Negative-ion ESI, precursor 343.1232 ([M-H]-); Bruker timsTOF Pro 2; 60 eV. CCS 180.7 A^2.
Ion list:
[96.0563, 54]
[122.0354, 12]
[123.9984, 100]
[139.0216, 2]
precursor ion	C17H19N4O2S-
formula	C17H20N4O2S
groups	amide; methoxy; nitrile; thioether; benzene ring; pyrazole
smiles	c1cc(SC(C)C(=O)Nc2cc(C)nn2CCC#N)ccc1OC
